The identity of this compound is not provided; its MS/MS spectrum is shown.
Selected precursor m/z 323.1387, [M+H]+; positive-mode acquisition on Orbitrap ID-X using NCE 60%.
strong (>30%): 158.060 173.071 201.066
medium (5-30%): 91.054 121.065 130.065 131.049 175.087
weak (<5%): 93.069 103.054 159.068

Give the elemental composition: C19H18N2O3
Proposed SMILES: COc1ccccc1CC(=O)NCc1ccc(-c2ccco2)nc1
